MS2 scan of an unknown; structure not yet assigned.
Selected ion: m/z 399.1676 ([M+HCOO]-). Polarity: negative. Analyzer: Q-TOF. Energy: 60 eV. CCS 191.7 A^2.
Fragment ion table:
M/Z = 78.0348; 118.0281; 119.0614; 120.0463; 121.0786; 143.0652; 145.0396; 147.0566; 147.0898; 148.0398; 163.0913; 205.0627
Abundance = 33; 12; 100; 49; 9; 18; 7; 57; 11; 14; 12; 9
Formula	C19H22N4O3
Rdbe	11
Groups	amide; urea; benzene ring; pyridine; pyrrolidine
Smiles	c1ccc(CNC(=O)N2CCCC2c2cccnc2)cc1OCC(N)=O
